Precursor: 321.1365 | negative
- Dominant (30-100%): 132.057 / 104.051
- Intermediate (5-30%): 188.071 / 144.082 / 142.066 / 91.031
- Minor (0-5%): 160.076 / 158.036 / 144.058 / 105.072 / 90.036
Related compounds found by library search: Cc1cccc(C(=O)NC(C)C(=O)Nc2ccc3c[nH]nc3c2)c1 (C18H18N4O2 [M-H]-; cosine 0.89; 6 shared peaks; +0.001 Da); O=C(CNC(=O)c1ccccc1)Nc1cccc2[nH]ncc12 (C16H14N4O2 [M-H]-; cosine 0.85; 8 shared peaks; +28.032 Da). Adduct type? [M-H]-. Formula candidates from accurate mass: C18H18N4O2 (+2.5 ppm), C10H22F4N4OS (-3.9 ppm), C13H19ClN8 (+5.1 ppm); 38 CHNOPSFCl formulas within 10 ppm. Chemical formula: C18H18N4O2. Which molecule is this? 2-[(2,6-dimethylphenyl)formamido]-N-(2H-indazol-6-yl)acetamide. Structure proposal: Cc1cccc(C)c1C(=O)NCC(=O)Nc1ccc2c[nH]nc2c1. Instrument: Bruker timsTOF Pro 2. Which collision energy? 40 eV. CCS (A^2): 184.9.
